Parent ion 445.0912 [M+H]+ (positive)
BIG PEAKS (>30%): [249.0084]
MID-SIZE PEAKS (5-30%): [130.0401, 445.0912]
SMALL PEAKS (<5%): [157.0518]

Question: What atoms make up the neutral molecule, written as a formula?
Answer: C16H15F3N6O4S
Question: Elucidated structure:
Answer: CN(C(=O)c1ccc2c(c1)S(=O)(=O)Nc1ncnn1-2)C1CCN(CC(F)(F)F)C1=O
Question: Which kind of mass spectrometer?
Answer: Bruker timsTOF Pro 2
Question: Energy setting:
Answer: stepped 20/40/60 eV
Question: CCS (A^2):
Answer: 213.1
